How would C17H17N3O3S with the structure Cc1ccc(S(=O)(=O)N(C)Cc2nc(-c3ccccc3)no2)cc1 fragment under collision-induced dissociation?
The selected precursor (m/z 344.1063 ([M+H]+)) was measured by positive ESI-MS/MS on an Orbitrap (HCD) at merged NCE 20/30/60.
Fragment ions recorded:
Ion m/z | I(rel) [%] | Annotation
---: | ---: | ---:
65.038 | 5 | 
70.065 | 3 | 
88.075 | 13 | 
91.054 | 54 | C7H7+
106.086 | 3 | 
109.064 | 42 | 
111.042 | 2 | C4H5N3O+
119.060 | 82 | C7H7N2+
131.060 | 3 | C8H7N2+
146.071 | 3 | C8H8N3+
155.016 | 100 | C7H7O2S+
160.087 | 6 | C9H10N3+
188.082 | 16 | C10H10N3O+
189.089 | 65 | C10H11N3O+
198.058 | 89 | C9H12NO2S+
344.108 | 5 | 
